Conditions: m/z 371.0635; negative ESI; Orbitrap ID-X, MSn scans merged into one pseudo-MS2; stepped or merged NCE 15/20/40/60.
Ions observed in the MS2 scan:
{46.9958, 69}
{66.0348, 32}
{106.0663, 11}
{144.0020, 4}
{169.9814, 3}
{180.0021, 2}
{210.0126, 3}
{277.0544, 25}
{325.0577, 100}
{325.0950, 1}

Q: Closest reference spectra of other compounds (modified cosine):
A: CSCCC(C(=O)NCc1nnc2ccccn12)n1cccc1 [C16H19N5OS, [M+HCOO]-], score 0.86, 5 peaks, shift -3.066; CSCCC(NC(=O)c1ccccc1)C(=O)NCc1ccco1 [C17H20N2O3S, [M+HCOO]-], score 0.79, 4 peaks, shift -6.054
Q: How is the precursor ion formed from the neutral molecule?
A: [M+HCOO]-
Q: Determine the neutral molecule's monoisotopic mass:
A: 326.0656
Q: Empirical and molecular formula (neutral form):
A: C15H16ClFN2OS
Q: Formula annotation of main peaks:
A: 325.0577 C15H15ClFN2OS-, 277.0544 C14H11ClFN2O-, 210.0126 C10H6ClFNO-, 169.9814 C7H2ClFNO-, 144.0020 C6H4ClFN-, 106.0663 C7H8N-, 66.0348 C4H4N-, 46.9958 CH3S-
Q: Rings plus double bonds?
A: 8
Q: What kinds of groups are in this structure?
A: amide; thioether; benzene ring; aryl fluoride; aryl chloride
Q: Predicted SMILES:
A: CSCCC(C(=O)Nc1ccc(F)c(Cl)c1)n1cccc1
Q: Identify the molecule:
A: N-(3-chloro-4-fluorophenyl)-4-(methylsulfanyl)-2-(1H-pyrrol-1-yl)butanamide
